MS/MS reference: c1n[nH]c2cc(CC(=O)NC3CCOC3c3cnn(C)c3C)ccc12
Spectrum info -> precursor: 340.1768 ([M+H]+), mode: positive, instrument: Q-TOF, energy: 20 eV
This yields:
97.0768; 51 (C5H9N2+) / 159.0561; 103 (C9H7N2O+) / 164.1190; 167 (C9H14N3+) / 165.1031; 78 (C9H13N2O+) / 182.1298; 946 (C9H16N3O+) / 244.1086; 1000 (C13H14N3O2+) / 322.1667; 86 (C18H20N5O+) / 340.1776; 614 (C18H22N5O2+)
Collision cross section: 173.3
